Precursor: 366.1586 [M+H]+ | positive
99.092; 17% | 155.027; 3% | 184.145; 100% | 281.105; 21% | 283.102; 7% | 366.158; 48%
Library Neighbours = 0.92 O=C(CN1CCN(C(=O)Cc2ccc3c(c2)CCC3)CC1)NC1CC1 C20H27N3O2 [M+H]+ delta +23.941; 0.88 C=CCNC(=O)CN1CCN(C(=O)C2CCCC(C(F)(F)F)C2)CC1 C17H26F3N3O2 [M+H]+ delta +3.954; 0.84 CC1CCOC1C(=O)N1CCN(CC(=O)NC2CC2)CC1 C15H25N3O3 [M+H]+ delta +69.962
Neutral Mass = 365.1506
Candidate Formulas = C9H17F6N9 (+0.6 ppm), C18H24ClN3O3 (+1.9 ppm), C11H20F5N5O3 (+7.4 ppm), C13H22ClF2N7O (-8.0 ppm), C15H25ClF5NO (-8.7 ppm); 73 CHNOPSFCl formulas within 10 ppm
Formula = C18H24ClN3O3
Fragments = 281.105 C14H18ClN2O2+; 184.145 C9H18N3O+; 99.092 C5H11N2+
Rdbe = 8
Smiles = COc1ccc(Cl)cc1CC(=O)N1CCN(CC(=O)NC2CC2)CC1
Instrument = Bruker timsTOF Pro 2
Collision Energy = 20 eV
Ccs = 189.7
